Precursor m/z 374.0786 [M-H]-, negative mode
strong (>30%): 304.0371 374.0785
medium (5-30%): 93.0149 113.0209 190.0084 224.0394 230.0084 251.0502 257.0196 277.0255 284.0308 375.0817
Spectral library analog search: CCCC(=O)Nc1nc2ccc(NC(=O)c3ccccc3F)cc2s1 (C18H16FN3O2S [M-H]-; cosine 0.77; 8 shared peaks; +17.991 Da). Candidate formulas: C18H15F2N3O2S (+1.5 ppm), C10H19F2N5O4S2 (+3.3 ppm), C18H10FN7O2 (-5.7 ppm); 139 CHNOPSFCl formulas within 10 ppm. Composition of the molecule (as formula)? C18H15F2N3O2S. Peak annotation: 304.0371 C14H8F2N3OS-; 190.0084 C8H4N3OS-; 113.0209 C6H3F2-. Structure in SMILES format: CCCC(=O)Nc1nc2ccc(NC(=O)c3c(F)cccc3F)cc2s1. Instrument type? Bruker timsTOF Pro 2. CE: 20/40/60 eV combined. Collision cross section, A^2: 188.6.
